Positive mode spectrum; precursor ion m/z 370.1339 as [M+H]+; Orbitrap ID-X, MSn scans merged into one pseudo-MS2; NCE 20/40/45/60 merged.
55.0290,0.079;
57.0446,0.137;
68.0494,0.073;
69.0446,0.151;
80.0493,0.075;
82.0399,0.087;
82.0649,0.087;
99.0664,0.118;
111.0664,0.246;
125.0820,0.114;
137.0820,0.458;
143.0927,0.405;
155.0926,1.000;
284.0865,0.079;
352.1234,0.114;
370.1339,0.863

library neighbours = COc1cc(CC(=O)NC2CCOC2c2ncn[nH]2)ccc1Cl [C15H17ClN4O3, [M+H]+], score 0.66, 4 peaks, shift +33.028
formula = C15H20FN5O3S
precursor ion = C15H21FN5O3S+
fragments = 352.1234 C15H19FN5O2S+; 155.0926 C6H11N4O+; 143.0927 C5H11N4O+; 137.0820 C6H9N4+; 125.0820 C5H9N4+; 111.0664 C4H7N4+; 99.0664 C3H7N4+; 82.0399 C3H4N3+
groups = alcohol; sulfonamide; benzene ring; piperazine; aryl fluoride
smiles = CC(O)c1nnc(N2CCN(S(=O)(=O)c3ccc(F)cc3)CC2)n1C
